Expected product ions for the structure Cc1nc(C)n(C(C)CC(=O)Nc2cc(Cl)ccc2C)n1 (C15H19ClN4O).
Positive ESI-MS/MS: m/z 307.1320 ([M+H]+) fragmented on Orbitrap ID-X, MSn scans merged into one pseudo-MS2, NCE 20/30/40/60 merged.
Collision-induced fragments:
42.034; 22 C2H4N+
57.045; 19
89.038; 20 C7H5+
98.071; 100 C4H8N3+
125.015; 38 C7H6Cl+
140.026; 25 C7H7ClN+
168.021; 46 C8H7ClNO+
307.132; 41 C15H20ClN4O+
